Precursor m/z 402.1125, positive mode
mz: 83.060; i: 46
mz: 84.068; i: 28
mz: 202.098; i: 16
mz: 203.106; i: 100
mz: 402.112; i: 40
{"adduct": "[M+H]+", "neutral_mass": "401.1045", "candidate_formulas": "C14H22F3N3O3S2 (-0.6 ppm), C11H19Cl2F2N9O (-1.4 ppm), C19H19N3O5S (+1.7 ppm), C17H16FN7O2S (-4.5 ppm), C14H24ClNO10 (-9.1 ppm); 173 CHNOPSFCl formulas within 10 ppm", "formula": "C19H19N3O5S", "fragments": "202.098 C11H12N3O+; 84.068 C4H8N2+; 83.060 C4H7N2+", "smiles": "COC(=O)c1cccc(S(=O)(=O)Nc2c(C)n(C)n(-c3ccccc3)c2=O)c1", "instrument": "Bruker timsTOF Pro 2", "collision_energy": "20/40/60 eV combined", "ccs": "185.3"}
